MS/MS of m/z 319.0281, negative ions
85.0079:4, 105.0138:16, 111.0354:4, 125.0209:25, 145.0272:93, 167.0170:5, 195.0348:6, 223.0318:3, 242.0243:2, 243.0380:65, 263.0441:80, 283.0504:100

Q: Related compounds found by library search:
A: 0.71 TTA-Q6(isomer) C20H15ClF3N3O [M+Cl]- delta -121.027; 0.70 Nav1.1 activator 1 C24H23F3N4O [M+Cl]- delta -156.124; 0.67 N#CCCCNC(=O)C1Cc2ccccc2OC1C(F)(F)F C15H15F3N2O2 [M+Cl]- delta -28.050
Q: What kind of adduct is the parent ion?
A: [M+Cl]-
Q: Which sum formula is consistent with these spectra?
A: C13H8F4N2O
Q: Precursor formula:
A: C13H8ClF4N2O-
Q: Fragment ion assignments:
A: 283.0504 C13H7F4N2O-; 263.0441 C13H6F3N2O-; 145.0272 C7H4F3-
Q: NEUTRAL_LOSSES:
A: ClH (hydrogen chloride) to 283.0504
Q: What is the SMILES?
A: O=C(Cc1cc(F)c(F)cc1F)Nc1ccncc1F
Q: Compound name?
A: N-(3-fluoropyridin-4-yl)-2-(2,4,5-trifluorophenyl)acetamide
Q: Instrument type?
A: Bruker timsTOF Pro 2
Q: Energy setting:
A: stepped 20/40/60 eV
